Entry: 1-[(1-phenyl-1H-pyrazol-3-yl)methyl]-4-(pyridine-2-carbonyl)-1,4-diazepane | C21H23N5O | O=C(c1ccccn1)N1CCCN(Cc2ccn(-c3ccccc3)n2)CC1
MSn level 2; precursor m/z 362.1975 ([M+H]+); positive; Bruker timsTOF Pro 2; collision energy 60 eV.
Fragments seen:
Big peaks, 30-100% at m/z 157.0768, 130.0657, 117.0576.
Mid-size peaks, 5-30% at m/z 116.0499, 77.0386, 103.0546, 156.0689, 78.0360, 128.0498, 104.0497.
Small peaks, 0-5% at m/z 89.0384, 155.0614.
Ion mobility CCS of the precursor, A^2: 183.2
